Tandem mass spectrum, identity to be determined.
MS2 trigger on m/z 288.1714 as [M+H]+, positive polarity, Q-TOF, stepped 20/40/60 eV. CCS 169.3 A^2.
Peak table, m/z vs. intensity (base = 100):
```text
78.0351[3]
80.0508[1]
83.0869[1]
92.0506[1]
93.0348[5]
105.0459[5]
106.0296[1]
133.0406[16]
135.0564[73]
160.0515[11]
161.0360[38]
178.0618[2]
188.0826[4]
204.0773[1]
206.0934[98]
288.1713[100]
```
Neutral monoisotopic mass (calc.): 287.1634. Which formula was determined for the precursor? C16H22N3O2+. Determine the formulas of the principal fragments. 206.0934 C10H12N3O2+, 161.0360 C8H5N2O2+, 135.0564 C7H7N2O+. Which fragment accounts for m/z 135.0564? C7H7N2O+. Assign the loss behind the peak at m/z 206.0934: C6H10. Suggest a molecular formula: C16H21N3O2. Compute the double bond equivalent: 8. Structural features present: amide, benzene ring. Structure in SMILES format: CCN(C(=O)c1ccc2oc(N)nc2c1)C1CCCCC1.
